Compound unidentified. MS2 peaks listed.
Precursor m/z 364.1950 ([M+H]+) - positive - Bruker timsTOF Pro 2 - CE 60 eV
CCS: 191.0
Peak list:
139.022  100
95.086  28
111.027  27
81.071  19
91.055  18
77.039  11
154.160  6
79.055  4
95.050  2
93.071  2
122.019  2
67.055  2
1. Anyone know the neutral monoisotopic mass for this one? 363.1868
2. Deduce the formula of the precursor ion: C20H30NO3S+
3. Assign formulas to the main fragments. 154.160 C10H20N+; 139.022 C7H7OS+; 111.027 C6H7S+; 95.086 C7H11+; 91.055 C7H7+; 81.071 C6H9+; 79.055 C6H7+; 77.039 C6H5+
4. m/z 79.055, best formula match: C6H7+
5. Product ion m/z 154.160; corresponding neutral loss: C10H10O3S
6. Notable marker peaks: 77.039 = phenyl
7. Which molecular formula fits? C20H29NO3S
8. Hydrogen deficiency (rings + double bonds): 7
9. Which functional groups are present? amide, benzene ring, pyrrolidine
10. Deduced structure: Cc1ccc(S(=O)(=O)CCC(=O)N2CCCC2C2CCCCC2)cc1
